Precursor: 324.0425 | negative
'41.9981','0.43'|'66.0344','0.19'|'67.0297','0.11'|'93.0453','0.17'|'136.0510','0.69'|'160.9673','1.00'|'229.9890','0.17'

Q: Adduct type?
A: [M-H]-
Q: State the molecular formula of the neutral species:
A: C13H13Cl2N5O
Q: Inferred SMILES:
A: O=C(c1ccn[nH]1)N1CCN(c2ncc(Cl)cc2Cl)CC1
Q: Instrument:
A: Orbitrap ID-X
Q: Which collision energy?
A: NCE 30%
